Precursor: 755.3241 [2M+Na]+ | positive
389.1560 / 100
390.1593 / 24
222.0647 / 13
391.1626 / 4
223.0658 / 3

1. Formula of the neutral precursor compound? C18H21F3N4O
2. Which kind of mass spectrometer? Bruker timsTOF Pro 2
3. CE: 20/40/60 eV combined
4. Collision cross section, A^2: 259.6
